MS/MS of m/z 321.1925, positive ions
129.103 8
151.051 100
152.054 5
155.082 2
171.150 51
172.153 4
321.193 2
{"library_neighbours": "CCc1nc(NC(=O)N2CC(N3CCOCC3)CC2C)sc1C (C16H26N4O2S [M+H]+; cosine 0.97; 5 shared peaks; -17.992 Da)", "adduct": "[M+H]+", "neutral_mass": "320.1848", "formula": "C16H24N4O3", "fragments": "171.150 C9H19N2O+, 151.051 C7H7N2O2+, 129.103 C6H13N2O+", "rdbe": "7", "smiles": "COc1cc(NC(=O)N2CC(N3CCOCC3)CC2C)ccn1", "instrument": "Bruker timsTOF Pro 2", "collision_energy": "20 eV", "ccs": "184.2"}
